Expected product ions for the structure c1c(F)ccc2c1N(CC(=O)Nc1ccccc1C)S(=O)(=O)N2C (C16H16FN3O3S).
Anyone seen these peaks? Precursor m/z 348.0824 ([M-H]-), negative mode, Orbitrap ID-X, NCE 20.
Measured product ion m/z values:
#mass/charge	Abund %	label
106.066	20	C7H8N-
149.051	22
151.067	21
170.027	3	C7H8NO2S-
201.013	100
348.082	9	C16H15FN3O3S-
